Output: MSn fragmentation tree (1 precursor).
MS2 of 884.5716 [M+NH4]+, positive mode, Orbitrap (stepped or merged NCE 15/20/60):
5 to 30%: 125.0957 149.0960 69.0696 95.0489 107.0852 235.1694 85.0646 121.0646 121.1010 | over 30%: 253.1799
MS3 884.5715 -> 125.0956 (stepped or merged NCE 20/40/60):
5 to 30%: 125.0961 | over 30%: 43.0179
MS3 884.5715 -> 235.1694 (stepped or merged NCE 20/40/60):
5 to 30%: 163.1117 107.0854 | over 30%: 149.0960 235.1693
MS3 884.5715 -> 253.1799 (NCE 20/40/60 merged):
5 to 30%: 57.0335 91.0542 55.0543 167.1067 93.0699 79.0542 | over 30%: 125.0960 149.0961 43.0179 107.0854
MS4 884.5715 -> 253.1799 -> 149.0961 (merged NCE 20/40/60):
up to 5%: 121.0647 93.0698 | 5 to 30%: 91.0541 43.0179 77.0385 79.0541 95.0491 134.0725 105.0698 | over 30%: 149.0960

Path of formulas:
C47H82NO14+ -(C39H69NO13)-> C8H13O+
C47H82NO14+ -(C32H59NO12)-> C15H23O2+
C47H82NO14+ -(C32H57NO11)-> C15H25O3+ -(C5H12O2)-> C10H13O+
- Determine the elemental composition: C47H78O14
- Biosynthetic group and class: Polyketides / Polyethers
- In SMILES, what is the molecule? COC1CCC(OC2CC(C3(C)CCC4(CC(O)C(C)C(C(C)C=C(C)C(=O)C(C)CC(C)C(=O)O)O4)O3)OC3(OC(C4OC(O)(CO)C(C)CC4C)CC3C)C2C)OC1C
- Compound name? Dianemycin
